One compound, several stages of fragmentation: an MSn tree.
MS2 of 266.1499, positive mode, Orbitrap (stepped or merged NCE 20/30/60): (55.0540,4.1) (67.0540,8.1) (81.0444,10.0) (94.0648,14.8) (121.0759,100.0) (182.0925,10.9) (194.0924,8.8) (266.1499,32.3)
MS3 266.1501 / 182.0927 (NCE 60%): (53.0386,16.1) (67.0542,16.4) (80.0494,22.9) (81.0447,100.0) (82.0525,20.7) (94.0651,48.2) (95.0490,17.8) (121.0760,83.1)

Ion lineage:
C13H20N3O3+, minus C5H8O gives C8H12N3O2+
Adduct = [M+H]+
Formula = C13H19N3O3
Smiles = O=C(NOC1CCOCC1)C1CCCc2ccnn21
